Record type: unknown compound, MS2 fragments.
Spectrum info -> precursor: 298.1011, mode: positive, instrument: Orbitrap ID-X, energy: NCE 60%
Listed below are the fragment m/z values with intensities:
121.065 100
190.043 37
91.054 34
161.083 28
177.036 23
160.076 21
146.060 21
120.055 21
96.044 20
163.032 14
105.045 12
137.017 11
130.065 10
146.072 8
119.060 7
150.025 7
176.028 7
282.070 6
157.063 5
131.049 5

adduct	[M+H]+
fragments	282.070 C15H12N3OS+; 190.043 C9H8N3S+; 176.028 C8H6N3S+; 121.065 C8H9O+; 91.054 C7H7+
formula	C16H15N3OS
smiles	COc1cccc(Cc2csc(Nc3ccccn3)n2)c1
